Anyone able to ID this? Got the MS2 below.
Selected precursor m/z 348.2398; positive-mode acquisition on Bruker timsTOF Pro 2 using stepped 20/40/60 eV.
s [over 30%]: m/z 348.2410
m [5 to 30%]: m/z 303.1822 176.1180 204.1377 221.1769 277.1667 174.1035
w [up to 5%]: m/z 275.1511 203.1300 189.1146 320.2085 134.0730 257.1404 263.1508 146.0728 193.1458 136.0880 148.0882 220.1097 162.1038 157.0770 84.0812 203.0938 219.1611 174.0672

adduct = [M+H]+
formula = C18H29N5O2
smiles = N1(c2nc(C(=O)N3CCC(O)CC3)nc(C)c2C)CCC(N(C)C)C1
